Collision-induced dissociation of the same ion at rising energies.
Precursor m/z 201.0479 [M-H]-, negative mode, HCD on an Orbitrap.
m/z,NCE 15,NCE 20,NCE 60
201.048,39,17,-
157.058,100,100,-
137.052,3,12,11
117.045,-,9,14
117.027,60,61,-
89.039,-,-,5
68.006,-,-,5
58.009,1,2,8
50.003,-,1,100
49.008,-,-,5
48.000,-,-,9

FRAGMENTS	157.058 C7H7F2N2-, 137.052 C7H6FN2-, 117.045 C7H5N2-, 117.027 C4H3F2N2-
FORMULA	C8H8F2N2O2
SMILES	O=C(O)c1cn(C2CC2)nc1C(F)F
